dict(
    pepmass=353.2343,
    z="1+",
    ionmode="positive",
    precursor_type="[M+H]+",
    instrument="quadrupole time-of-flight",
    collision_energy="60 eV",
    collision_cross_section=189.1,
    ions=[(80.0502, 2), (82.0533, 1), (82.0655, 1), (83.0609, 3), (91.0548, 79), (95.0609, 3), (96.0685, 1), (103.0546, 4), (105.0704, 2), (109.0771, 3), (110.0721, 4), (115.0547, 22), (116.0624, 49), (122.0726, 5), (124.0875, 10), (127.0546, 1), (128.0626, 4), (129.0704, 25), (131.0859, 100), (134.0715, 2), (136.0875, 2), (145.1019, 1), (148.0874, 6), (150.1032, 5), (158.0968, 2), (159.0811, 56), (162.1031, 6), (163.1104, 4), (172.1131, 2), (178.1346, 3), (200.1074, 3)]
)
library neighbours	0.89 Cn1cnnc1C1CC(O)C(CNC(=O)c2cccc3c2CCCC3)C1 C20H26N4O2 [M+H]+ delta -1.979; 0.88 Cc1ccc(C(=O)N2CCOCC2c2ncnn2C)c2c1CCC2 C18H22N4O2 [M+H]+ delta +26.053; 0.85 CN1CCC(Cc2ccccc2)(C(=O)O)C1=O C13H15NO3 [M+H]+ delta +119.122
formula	C21H28N4O
diagnostic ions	91.0548 = benzyl/tropylium
groups	amide; benzene ring; piperidine; pyrazole
smiles	O=C(NC1CCCN(c2cc(C)nn2C)C1)c1ccc(C)c2c1CCC2
